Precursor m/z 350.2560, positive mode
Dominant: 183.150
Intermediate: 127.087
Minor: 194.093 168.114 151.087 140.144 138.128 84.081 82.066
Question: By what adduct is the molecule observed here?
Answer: [M+H]+
Question: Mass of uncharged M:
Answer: 349.2478
Question: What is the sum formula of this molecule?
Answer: C18H31N5O2
Question: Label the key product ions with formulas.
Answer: 183.150 C10H19N2O+; 127.087 C6H11N2O+; 82.066 C5H8N+
Question: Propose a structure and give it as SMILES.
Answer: Cc1noc(C2CCN(C(=O)NCC3CCN(CC(C)C)C3)CC2)n1
Question: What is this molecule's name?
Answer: 4-(3-methyl-1,2,4-oxadiazol-5-yl)-N-{[1-(2-methylpropyl)pyrrolidin-3-yl]methyl}piperidine-1-carboxamide
Question: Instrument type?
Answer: Bruker timsTOF Pro 2
Question: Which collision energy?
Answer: 40 eV
Question: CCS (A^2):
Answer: 185.8
